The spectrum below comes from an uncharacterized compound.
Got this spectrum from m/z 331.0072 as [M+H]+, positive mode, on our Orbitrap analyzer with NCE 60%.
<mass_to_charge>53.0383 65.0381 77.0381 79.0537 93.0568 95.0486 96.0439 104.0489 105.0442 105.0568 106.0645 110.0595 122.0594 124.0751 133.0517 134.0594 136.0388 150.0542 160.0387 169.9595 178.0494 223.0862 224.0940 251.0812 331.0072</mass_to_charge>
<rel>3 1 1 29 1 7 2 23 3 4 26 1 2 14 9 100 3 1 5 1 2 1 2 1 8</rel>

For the [M+H]+ case the neutral comes to 331.0072 - 1.0073 = 329.9999 Da.
Allowing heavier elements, C15H11BrN2O2 fits at -1.4 ppm (RDBE 11).
Product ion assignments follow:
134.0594 C8H8NO+, loss of C7H4BrNO
133.0517 C8H7NO+, loss of C7H5BrNO
106.0645 C7H8N+, loss of C8H4BrNO2
104.0489 C7H6N+, loss of C8H6BrNO2
79.0537 C6H7+, loss of C9H5BrN2O2
The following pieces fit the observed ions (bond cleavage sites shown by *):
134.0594 *c1cc2nc(C)ccc2o1
133.0517 *c1cc2nc(C)ccc2o1
79.0537 *c1cccc(*)c1
The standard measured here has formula C15H11BrN2O2 and structure Cc1ccc2oc(C(=O)Nc3cccc(Br)c3)cc2n1.
